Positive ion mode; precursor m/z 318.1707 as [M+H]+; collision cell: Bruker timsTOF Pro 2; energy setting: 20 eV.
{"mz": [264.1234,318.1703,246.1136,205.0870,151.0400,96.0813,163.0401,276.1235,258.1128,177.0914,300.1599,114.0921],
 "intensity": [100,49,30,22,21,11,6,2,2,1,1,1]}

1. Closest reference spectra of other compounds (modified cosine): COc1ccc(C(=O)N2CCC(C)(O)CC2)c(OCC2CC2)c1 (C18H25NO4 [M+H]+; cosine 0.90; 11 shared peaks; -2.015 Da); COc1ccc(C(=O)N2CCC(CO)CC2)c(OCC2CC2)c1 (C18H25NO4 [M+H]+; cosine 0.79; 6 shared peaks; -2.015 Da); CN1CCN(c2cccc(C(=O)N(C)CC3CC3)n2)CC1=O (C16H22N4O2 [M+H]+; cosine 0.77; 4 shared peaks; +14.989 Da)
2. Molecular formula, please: C18H23NO4
3. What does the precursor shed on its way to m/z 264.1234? C4H6
4. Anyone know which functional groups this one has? amide; alcohol; methoxy; benzene ring; pyrrolidine
5. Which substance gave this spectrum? 5-[2-(cyclopropylmethoxy)-4-methoxybenzoyl]-5-azaspiro[2.4]heptan-7-ol
6. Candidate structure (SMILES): COc1ccc(C(=O)N2CC(O)C3(CC3)C2)c(OCC2CC2)c1
